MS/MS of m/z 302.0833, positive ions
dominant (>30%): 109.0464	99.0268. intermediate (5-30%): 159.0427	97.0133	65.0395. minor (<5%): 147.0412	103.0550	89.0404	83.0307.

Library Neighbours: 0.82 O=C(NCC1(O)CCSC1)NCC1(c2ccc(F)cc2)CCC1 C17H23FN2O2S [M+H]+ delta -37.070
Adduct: [M+H-H2O]+
Formula: C14H16F3NO2S
Precursor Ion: C14H15F3NOS+
Fragments: 159.0427 C8H6F3+, 99.0268 C5H7S+
Smiles: O=C(Cc1ccc(C(F)(F)F)cc1)NCC1(O)CCSC1
Instrument: Bruker timsTOF Pro 2
Collision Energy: 60 eV
Ccs: 172.1
